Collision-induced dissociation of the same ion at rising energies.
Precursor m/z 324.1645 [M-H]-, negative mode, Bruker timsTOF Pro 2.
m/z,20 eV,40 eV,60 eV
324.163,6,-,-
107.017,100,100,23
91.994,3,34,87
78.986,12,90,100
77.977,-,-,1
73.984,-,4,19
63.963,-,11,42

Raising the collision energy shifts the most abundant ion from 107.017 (C3H7O2S-) to 78.986 (CH3O2S-).
FRAGMENTS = 107.017 C3H7O2S-; 91.994 C2H4O2S-; 78.986 CH3O2S-; 73.984 C2H2OS-; 63.963 O2S-
FORMULA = C17H27NO3S
SMILES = CC(C)c1ccc(C(NC(=O)C(C)S(C)(=O)=O)C(C)C)cc1
